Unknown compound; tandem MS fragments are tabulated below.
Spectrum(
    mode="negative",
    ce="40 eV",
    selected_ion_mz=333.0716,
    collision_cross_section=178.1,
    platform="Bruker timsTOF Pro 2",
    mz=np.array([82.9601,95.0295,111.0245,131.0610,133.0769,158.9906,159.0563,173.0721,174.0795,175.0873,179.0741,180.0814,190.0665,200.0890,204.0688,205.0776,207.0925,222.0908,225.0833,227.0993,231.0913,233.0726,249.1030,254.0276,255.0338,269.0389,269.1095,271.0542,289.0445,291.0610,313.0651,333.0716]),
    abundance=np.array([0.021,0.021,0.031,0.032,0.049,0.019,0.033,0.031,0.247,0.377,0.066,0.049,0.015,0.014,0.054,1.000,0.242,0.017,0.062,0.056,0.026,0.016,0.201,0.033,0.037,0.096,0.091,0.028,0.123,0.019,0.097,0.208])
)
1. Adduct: [M-H]-
2. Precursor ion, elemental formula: C16H14FN2O3S-
3. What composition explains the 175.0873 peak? C10H11N2O-
4. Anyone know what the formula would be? C16H15FN2O3S
5. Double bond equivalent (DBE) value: 10
6. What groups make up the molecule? amide, aniline nitrogen, sulfonamide, benzene ring, aryl fluoride
7. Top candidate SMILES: CC(=O)N1Cc2ccc(NS(=O)(=O)c3ccccc3F)cc2C1
